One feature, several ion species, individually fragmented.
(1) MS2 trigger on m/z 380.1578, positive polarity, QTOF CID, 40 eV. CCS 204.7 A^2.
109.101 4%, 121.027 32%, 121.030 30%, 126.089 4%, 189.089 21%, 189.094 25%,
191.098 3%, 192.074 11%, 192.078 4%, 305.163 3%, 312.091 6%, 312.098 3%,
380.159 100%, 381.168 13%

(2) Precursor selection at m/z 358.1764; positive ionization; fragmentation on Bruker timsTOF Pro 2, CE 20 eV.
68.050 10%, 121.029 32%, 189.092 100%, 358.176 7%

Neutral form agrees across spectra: 357.1686 from 380.1578 as [M+Na]+, 357.1691 from 358.1764 as [M+H]+.
Formula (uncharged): C19H23N3O4. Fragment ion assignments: from the [M+Na]+ precursor, 189.094 C12H13O2+, 121.030 C7H5O2+, 121.027 C5H6NaO2+. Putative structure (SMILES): Cc1nnc(C2CC(O)CN2C(=O)c2ccc(OC3CCCC3)cc2)o1.
